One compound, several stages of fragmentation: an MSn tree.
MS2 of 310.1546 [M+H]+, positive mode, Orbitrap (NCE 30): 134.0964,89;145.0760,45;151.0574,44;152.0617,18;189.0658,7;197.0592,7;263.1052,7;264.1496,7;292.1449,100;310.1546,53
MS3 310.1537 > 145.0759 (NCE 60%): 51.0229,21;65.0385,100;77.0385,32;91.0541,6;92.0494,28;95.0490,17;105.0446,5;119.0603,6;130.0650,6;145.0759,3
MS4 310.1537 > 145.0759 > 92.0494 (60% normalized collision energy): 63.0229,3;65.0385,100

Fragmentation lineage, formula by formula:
C18H20N3O2+ -(C9H11NO2)-> C9H9N2+ -(C3H3N)-> C6H6N+
1. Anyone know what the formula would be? C18H19N3O2
2. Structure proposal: CCN(C(=O)Cn1c(CO)nc2ccccc21)c1ccccc1
